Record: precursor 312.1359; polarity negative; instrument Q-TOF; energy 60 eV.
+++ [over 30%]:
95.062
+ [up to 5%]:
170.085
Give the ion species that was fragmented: [M-H]-. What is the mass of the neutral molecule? 313.1426. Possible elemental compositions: C10H19N9OS (-0.5 ppm), C8H21FN7O3P (+1.4 ppm), C17H19N3O3 (+1.7 ppm), C16H24ClNO3 (-4.1 ppm); 35 CHNOPSFCl formulas within 10 ppm. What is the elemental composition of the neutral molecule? C17H19N3O3. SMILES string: c1cc(C(=O)NC2(C(=O)O)CC2)ccc1Cn1nc(C)cc1C. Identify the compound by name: 1-{4-[(3,5-dimethyl-1H-pyrazol-1-yl)methyl]benzamido}cyclopropane-1-carboxylic acid.
